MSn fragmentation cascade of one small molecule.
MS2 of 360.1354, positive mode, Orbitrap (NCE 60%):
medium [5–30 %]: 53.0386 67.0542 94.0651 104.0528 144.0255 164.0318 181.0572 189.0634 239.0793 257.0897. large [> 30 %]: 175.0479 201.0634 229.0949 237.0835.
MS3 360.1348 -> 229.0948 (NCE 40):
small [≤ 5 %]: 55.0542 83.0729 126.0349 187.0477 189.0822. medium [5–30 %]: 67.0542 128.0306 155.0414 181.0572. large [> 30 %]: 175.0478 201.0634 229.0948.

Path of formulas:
C16H21F3N3OS+ -(C5H9NOS)-> C11H12F3N2+
Question: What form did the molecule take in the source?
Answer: [M+H]+
Question: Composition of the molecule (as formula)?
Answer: C16H20F3N3OS
Question: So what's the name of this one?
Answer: 4-{1-[3-(trifluoromethyl)pyridin-2-yl]piperidine-3-carbonyl}thiomorpholine
Question: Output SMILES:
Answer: O=C(C1CCCN(c2ncccc2C(F)(F)F)C1)N1CCSCC1
